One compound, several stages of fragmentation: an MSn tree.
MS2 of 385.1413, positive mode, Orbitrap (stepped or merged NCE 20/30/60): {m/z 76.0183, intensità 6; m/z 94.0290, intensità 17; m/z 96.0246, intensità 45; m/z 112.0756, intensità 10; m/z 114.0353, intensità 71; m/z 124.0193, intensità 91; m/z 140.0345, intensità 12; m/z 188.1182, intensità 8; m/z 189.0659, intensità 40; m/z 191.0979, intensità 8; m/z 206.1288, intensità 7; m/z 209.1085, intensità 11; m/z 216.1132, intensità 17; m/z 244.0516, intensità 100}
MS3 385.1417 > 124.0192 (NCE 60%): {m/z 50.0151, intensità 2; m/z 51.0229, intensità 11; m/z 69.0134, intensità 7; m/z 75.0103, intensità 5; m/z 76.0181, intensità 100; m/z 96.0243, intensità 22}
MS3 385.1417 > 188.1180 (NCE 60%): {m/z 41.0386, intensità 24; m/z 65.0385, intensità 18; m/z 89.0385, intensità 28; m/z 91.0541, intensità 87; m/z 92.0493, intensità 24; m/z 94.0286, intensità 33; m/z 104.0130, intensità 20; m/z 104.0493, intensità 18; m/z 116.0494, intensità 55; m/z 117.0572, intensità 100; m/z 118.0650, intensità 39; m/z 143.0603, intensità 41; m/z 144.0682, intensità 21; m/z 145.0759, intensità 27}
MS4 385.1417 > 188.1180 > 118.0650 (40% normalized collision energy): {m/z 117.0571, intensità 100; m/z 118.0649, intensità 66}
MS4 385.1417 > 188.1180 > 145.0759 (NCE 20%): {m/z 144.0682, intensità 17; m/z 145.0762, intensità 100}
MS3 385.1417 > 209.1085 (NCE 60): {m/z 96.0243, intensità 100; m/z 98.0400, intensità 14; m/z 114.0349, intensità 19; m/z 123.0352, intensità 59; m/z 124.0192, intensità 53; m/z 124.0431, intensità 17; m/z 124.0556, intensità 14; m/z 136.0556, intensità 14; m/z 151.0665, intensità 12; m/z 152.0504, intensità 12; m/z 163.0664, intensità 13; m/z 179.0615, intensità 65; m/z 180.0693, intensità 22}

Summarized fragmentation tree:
C18H18FN6O3+ -(C12H15N5O2)-> C6H3FNO+
ADDUCT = [M+H]+
FORMULA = C18H17FN6O3
SMILES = CCN(CCc1cn(-c2cncc(C(=O)O)c2)nn1)C(=O)c1cncc(F)c1
